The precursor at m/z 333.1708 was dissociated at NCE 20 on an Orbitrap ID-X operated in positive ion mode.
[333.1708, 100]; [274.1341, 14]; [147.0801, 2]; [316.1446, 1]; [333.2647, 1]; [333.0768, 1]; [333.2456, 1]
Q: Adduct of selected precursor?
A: [M+H]+
Q: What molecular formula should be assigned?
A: C20H20N4O
Q: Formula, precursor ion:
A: C20H21N4O+
Q: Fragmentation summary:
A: 274.1341 C18H16N3+
Q: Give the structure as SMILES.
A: Cc1ccc(-c2nc3n(C)c4ccccc4n3c2CCC(N)=O)cc1
